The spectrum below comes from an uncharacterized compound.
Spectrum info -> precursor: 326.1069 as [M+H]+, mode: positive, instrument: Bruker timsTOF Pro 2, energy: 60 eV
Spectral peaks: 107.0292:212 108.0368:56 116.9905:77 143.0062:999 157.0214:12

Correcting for [M+H]+, the parent compound comes out at 326.1069 - 1.0073 = 325.0996 Da.
Considering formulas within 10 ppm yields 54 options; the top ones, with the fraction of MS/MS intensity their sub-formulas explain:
C10H14F3N5O4 -0.5 ppm, 100%
C15H17ClFN3O2 +0.9 ppm, 100%
C8H17ClFN9S -1.2 ppm, 100%
C14H17FN3O3P +1.4 ppm, 100%
Explained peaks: C15H17ClFN3O2 ties C10H14F3N5O4. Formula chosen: C15H17ClFN3O2 (+0.9 ppm, RDBE 8).
My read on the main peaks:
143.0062 C7H5ClF+, loss of C8H13N3O2
108.0368 C7H5F+, loss of C8H13ClN3O2
107.0292 C7H4F+, loss of C8H14ClN3O2
Substructure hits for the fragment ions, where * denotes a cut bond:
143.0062 *Cc1cccc(Cl)c1F
108.0368 *Cc1cccc(*)c1F
107.0292 *Cc1cccc(*)c1F
The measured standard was (2R,3S)-4-[(3-chloro-2-fluorophenyl)methyl]-2-methyl-3-(3-methyl-1,2,4-oxadiazol-5-yl)morpholine (C15H17ClFN3O2), SMILES Cc1noc(C2C(C)OCCN2Cc2cccc(Cl)c2F)n1.
